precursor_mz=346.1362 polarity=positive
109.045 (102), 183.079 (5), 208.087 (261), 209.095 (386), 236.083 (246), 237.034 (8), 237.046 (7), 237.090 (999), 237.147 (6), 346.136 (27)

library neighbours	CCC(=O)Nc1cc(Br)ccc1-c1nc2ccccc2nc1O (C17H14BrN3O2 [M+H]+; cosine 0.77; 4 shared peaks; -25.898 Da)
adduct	[M+H]+
neutral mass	345.1277
candidate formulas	C8H24ClN9S2 (+1.3 ppm), C13H18ClF2N7 (+2.6 ppm), C21H16FN3O (+3.4 ppm); 35 CHNOPSFCl formulas within 5 ppm
formula	C21H16FN3O
smiles	Fc1ccc(COc2cccc(-c3[nH]ncc3-c3ccncc3)c2)cc1
name	LolCDE-IN-1
instrument	Orbitrap ID-X
collision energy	NCE 45%
